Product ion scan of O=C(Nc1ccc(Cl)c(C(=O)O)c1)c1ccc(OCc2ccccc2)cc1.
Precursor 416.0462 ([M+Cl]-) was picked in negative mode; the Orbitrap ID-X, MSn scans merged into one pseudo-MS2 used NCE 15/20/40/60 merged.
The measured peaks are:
93.0346 : 20; 118.0298 : 7; 153.0583 : 6; 181.0530 : 10; 182.0369 : 5; 208.0399 : 15
209.0478 : 43; 216.0583 : 5; 245.0243 : 15; 300.1025 : 12; 336.0788 : 54; 380.0683 : 100
